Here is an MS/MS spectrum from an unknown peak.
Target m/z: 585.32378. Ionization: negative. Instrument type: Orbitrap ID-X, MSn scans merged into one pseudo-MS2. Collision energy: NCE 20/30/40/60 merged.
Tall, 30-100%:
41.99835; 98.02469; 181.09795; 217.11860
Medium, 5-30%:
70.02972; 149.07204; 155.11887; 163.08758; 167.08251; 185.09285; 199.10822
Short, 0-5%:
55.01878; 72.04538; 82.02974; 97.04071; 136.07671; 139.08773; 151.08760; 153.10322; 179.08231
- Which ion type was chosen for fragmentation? [M-H]-
- For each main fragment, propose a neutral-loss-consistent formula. 41.99835 CNO-
- Which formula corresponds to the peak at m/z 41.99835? CNO-
- Signature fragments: 41.99835 = cyanate
- Which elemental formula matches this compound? C26H46N6O9
- Hydrogen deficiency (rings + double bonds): 7
- Compound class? Macrolactams
- Substructures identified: lactam
- What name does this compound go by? desmethylenylnocardamine
- Output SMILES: O=C1CCC(=O)N(O)CCCCCNC(=O)CCC(=O)N(O)CCCCNC(=O)CCC(=O)N(O)CCCCCN1
- Occurrence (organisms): Streptomyces osmaniensis
